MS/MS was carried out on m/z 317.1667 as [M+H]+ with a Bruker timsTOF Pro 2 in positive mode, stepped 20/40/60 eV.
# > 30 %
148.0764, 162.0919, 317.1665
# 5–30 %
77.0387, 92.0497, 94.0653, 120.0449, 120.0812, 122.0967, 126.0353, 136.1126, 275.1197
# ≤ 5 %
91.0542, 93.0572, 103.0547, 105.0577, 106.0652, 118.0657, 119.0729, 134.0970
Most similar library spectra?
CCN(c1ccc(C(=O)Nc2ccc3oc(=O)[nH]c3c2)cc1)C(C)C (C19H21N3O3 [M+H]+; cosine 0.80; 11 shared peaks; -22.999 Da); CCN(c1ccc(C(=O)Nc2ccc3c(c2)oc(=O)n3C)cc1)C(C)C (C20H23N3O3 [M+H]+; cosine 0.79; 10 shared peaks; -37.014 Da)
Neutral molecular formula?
C18H21FN2O2
Compound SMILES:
CCCN(CC)c1ccc(C(=O)Nc2ccc(O)cc2F)cc1
